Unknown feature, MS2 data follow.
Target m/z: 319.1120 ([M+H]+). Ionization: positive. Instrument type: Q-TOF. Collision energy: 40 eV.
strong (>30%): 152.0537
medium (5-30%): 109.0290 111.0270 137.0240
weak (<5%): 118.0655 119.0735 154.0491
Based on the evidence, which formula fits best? C16H18N2O3S
Can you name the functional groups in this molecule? amide; phenol; benzene ring; thiazole
SMILES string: CN(Cc1nc2c(s1)CCCC2)C(=O)c1cc(O)cc(O)c1
